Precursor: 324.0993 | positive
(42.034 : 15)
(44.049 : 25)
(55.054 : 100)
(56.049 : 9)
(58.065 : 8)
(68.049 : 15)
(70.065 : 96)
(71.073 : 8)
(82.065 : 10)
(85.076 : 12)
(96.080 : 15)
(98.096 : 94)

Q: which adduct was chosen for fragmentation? [M+H]+. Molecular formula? C12H16F3N3O2S. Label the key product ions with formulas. 98.096 C6H12N+, 96.080 C6H10N+, 85.076 C4H9N2+, 70.065 C4H8N+, 68.049 C4H6N+, 55.054 C4H7+, 44.049 C2H6N+, 42.034 C2H4N+. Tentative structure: C1CC(NS(=O)(=O)c2cccnc2C(F)(F)F)CCN1C. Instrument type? Orbitrap ID-X. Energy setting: 60% (normalized).
